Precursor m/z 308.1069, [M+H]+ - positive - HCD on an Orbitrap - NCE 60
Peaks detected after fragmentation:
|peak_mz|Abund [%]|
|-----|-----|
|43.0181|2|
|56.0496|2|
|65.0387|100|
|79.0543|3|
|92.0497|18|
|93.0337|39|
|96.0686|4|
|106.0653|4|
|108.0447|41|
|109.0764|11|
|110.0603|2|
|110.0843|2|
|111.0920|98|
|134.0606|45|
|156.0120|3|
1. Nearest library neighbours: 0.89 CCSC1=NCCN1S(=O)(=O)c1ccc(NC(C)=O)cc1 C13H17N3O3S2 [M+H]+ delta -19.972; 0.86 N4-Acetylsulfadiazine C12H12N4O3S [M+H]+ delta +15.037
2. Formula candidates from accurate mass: C14H17N3O3S (+1.8 ppm), C11H18FN3O4S (-1.9 ppm), C13H22ClNO3S (-4.1 ppm); 25 CHNOPSFCl formulas within 5 ppm
3. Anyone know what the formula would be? C14H17N3O3S
4. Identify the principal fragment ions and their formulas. 134.0606 C8H8NO+; 111.0920 C6H11N2+; 109.0764 C6H9N2+; 106.0653 C7H8N+; 96.0686 C5H8N2+; 92.0497 C6H6N+
5. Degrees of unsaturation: 8
6. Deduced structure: CCc1nc(C)cn1S(=O)(=O)c1ccc(NC(C)=O)cc1
